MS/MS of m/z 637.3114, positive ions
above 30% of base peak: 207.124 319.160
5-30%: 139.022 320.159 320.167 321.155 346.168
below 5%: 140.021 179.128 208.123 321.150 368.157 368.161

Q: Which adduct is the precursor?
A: [2M+H]+
Q: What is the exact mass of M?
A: 318.1514
Q: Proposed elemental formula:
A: C16H22N4OS
Q: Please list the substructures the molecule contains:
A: amide; piperidine; thiophene
Q: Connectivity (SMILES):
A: CCc1ccc(C(=O)N2CCC(c3nncn3CC)CC2)s1
Q: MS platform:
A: Bruker timsTOF Pro 2
Q: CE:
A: 40 eV
Q: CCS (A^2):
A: 248.0
